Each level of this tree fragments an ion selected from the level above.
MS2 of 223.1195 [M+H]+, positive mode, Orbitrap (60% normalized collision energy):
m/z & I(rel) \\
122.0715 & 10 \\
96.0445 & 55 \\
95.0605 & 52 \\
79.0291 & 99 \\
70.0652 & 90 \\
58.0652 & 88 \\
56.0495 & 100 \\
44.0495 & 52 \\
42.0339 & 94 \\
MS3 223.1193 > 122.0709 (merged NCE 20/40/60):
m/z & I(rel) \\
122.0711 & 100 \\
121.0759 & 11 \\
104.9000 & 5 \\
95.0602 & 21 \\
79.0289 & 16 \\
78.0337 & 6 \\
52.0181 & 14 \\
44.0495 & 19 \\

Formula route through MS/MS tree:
C10H15N4O2+ -(C4H7NO2)-> C6H8N3+
{"formula": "C10H14N4O2", "name": "6-(4-methylpiperazin-1-yl)pyridazine-3-carboxylic acid", "smiles": "CN1CCN(c2ccc(C(=O)O)nn2)CC1"}
